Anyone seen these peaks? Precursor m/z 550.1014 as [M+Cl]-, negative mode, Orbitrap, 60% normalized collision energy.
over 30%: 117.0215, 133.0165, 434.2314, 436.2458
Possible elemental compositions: C14H23ClF5N7O6 (+0.3 ppm), C25H23F2N3O5S (-1.3 ppm), C20H32ClFNO7PS (+2.0 ppm), C15H32F2N3O8PS2 (-3.2 ppm), C15H24F2N7O9P (-4.1 ppm); 235 CHNOPSFCl formulas within 5 ppm
Q: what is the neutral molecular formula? C25H23F2N3O5S
